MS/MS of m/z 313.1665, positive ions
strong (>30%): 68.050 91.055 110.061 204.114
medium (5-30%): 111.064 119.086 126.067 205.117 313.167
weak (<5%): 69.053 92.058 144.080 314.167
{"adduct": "[M+H]+", "candidate_formulas": "C17H20N4O2 (+1.9 ppm), C11H22F2N4O4 (-5.4 ppm), C16H24O6 (+6.2 ppm), C11H25ClN4O4 (+8.9 ppm); 32 CHNOPSFCl formulas within 10 ppm", "formula": "C17H20N4O2", "fragments": "204.114 C11H14N3O+; 119.086 C9H11+; 110.061 C6H8NO+; 91.055 C7H7+; 68.050 C4H6N+", "diagnostic_ions": "91.055 = benzyl/tropylium", "groups": "benzene ring", "smiles": "CCC(c1ccccc1)c1nnc(NCc2c(C)noc2C)o1", "instrument": "Bruker timsTOF Pro 2", "collision_energy": "20/40/60 eV combined", "ccs": "179.4"}
